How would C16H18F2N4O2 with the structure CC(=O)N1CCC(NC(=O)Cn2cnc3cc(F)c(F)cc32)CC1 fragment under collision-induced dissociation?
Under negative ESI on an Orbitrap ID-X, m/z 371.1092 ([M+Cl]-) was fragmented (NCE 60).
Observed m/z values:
**large [> 30 %]** 113.0210 167.0429 [C8H5F2N2-]
**medium [5–30 %]** 128.0319 138.0161 [C7H2F2N-] 147.0367 [C8H4FN2-] 153.0272 [C7H3F2N2-] 165.0274 [C8H3F2N2-] 166.0352 [C8H4F2N2-]
**small [≤ 5 %]** 125.0722 [C6H9N2O-] 183.0383
